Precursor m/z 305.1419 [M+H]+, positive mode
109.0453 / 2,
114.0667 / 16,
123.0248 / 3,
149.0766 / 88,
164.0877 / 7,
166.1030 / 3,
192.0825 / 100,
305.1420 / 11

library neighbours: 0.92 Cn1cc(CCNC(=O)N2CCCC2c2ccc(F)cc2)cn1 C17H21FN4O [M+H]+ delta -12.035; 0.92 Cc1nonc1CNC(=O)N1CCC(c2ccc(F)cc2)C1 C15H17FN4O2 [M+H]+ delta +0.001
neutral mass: 304.1336
formula: C15H17FN4O2
fragments: 192.0825 C11H11FNO+, 166.1030 C10H13FN+, 164.0877 C10H11FN+, 149.0766 C10H10F+, 114.0667 C4H8N3O+
smiles: Cc1nonc1CNC(=O)N1CCCC1c1cccc(F)c1
instrument: Bruker timsTOF Pro 2
collision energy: 20 eV
ccs: 166.7
